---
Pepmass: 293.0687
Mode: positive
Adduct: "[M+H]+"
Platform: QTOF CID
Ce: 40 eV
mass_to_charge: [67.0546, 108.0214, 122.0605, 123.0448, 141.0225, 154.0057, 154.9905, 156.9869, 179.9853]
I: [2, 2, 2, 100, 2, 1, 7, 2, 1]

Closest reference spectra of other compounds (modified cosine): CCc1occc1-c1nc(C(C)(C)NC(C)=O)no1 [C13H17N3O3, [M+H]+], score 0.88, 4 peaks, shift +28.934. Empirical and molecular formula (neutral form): C14H13ClN2O3. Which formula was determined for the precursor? C14H14ClN2O3+. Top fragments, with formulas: 123.0448 C7H7O2+. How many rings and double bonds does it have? 9. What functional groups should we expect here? amide; benzene ring; furan; aryl chloride. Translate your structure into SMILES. CCc1ccc(C(=O)Nc2ccc(C(N)=O)c(Cl)c2)o1.
